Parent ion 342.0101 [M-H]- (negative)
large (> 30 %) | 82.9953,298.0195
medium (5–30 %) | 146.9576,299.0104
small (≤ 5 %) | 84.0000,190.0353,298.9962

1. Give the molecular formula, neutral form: C13H13NO6S2
2. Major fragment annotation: 298.0195 C12H12NO4S2-, 146.9576 C4H3O2S2-, 82.9953 C4H3S-
3. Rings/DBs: 8
4. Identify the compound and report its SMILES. O=C(O)c1cc(S(=O)(=O)N2CCOCC2c2ccco2)cs1
5. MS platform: Bruker timsTOF Pro 2
6. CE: stepped 20/40/60 eV
7. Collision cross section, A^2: 254.8
